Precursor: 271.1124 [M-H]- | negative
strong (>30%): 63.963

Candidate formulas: C12H20N2O3S (+0.8 ppm), C13H13FN6 (+4.1 ppm), C14H21ClO3 (+6.4 ppm); 27 CHNOPSFCl formulas within 10 ppm
Composition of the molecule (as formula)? C12H20N2O3S
What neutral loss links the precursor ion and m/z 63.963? C12H19N2O
Identified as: 3,5-dimethyl-N-(4-methylcyclohexyl)-1,2-oxazole-4-sulfonamide
Assigned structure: Cc1noc(C)c1S(=O)(=O)NC1CCC(C)CC1
Which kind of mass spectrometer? Bruker timsTOF Pro 2
Collision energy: 60 eV
CCS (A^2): 161.1
